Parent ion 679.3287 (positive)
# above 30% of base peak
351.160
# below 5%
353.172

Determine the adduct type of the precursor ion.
[2M+Na]+
Best-fit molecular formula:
C18H21FN4O
Instrument:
Bruker timsTOF Pro 2
CE:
60 eV
Collision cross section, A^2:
247.8
